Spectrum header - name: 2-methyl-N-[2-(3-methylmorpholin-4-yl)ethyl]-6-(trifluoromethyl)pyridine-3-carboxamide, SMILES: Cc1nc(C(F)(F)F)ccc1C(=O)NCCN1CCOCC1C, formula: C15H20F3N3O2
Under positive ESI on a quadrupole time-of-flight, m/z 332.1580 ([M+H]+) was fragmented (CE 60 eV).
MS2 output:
Peak m/z	Abund	assignment
110.041	14
113.020	4
120.025	4	C7H3FN+
133.027	8
140.031	28
160.038	100	C7H5F3N+
178.048	3
188.033	23	C8H5F3NO+
231.075	3	C10H10F3N2O+
